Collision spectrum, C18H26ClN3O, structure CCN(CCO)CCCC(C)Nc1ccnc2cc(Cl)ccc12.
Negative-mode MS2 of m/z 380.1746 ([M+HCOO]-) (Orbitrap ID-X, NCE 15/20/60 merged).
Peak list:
[[44.9977, 28] / [177.0223, 25] [C9H6ClN2-] / [334.1675, 100]]
